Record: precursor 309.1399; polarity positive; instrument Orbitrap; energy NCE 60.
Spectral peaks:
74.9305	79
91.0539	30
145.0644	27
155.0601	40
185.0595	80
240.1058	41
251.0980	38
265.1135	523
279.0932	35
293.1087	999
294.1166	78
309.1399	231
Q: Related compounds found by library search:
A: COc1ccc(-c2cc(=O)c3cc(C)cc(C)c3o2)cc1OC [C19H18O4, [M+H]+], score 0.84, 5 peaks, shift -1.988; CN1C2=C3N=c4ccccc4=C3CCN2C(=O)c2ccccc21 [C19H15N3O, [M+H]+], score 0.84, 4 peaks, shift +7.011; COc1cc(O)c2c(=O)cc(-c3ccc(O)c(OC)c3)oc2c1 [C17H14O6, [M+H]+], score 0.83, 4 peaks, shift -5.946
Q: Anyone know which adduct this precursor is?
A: [M+H]+
Q: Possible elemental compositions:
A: C19H17FN2O (+0.4 ppm), C11H21FN4O3S (+2.5 ppm), C8H20ClF3N6O (-4.2 ppm), C14H17F5N2 (+4.7 ppm); 17 CHNOPSFCl formulas within 5 ppm
Q: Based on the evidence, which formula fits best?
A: C19H17FN2O
Q: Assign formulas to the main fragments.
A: 294.1166 C18H15FN2O+; 293.1087 C18H14FN2O+; 265.1135 C17H14FN2+; 240.1058 C15H13FN2+; 155.0601 C10H7N2+
Q: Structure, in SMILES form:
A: c1ccc2c3c(c(C)nc2c1F)CCN3c1cccc(OC)c1
